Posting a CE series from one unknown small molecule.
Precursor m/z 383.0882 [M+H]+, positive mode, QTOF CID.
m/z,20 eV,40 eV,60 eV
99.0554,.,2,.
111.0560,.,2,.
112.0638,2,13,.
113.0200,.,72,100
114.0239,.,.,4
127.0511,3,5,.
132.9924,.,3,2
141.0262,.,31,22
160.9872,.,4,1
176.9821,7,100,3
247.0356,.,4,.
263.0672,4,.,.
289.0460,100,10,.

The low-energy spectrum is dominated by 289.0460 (C11H11F2N2O3S+), the high-energy spectrum by 113.0200 (C6H3F2+).
What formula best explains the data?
C17H16F2N2O4S
Q: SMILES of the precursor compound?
O=C(Oc1ccccc1)N1CCN(S(=O)(=O)c2ccc(F)c(F)c2)CC1
